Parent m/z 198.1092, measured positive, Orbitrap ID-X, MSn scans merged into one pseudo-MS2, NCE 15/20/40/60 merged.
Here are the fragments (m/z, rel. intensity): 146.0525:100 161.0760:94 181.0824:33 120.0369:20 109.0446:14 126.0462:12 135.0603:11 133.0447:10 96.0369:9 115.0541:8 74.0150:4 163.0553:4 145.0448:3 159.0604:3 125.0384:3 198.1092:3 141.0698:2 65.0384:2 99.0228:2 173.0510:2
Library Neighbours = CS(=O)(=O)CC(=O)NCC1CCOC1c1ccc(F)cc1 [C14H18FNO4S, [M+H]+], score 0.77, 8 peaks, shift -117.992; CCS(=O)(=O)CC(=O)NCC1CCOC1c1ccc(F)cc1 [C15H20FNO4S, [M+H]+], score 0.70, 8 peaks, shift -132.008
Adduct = [M+H]+
Formula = C11H13F2N
Groups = primary amine; benzene ring; aryl fluoride
Name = Mofegiline
Smiles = C(F)=C(CN)CCc1ccc(F)cc1
